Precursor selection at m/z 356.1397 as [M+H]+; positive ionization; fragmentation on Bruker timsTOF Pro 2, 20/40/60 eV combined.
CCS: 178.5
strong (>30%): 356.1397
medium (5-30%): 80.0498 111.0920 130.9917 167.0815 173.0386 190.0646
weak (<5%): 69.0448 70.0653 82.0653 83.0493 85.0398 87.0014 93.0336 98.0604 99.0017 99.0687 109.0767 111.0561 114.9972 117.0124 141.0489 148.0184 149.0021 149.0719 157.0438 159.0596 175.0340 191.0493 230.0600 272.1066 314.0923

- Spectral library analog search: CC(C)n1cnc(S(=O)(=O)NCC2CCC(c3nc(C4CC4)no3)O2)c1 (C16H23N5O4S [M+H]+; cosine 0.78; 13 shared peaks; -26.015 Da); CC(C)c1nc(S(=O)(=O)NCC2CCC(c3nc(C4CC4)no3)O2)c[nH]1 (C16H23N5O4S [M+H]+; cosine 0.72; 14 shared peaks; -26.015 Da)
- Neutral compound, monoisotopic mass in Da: 355.1314
- Formulas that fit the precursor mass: C14H21N5O4S (+2.8 ppm), C9H19ClF5N7 (+3.8 ppm), C13H23ClFN3O5 (+3.9 ppm), C14H24ClF2N3OS (+7.8 ppm), C18H13N9 (+8.5 ppm); 72 CHNOPSFCl formulas within 10 ppm
- Which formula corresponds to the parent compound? C14H21N5O4S
- Peak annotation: 190.0646 C6H12N3O2S+, 167.0815 C8H11N2O2+, 130.9917 C3H3N2O2S+, 111.0920 C6H11N2+, 80.0498 C5H6N+
- Compound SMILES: O1C(CNS(=O)(=O)c2cn(C(C)C)cn2)CCC1c1nc(C)no1
